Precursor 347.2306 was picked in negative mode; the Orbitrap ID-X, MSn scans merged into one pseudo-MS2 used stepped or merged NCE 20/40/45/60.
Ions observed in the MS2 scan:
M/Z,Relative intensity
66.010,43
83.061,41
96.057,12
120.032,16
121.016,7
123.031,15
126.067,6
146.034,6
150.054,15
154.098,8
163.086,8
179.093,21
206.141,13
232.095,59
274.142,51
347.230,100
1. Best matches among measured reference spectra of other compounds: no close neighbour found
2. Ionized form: [M-H]-
3. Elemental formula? C16H28N8O
4. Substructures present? amide, nitrile
5. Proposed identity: 2-[[4,6-bis(isopropylamino)-1,3,5-triazin-2-yl](cyano)amino]-N,N-diethylacetamide
6. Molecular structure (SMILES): CCN(CC)C(=O)CN(C#N)c1nc(NC(C)C)nc(NC(C)C)n1
